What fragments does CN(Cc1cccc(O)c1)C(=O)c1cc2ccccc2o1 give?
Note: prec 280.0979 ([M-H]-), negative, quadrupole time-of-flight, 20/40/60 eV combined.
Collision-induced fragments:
93.0342   4 = C6H5O-, 107.0504   5 = C7H7O-, 117.0348   100 = C8H5O-, 174.0557   13 = C10H8NO2-, 223.0768   15, 280.0983   64 = C17H14NO3-
Collision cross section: 173.9
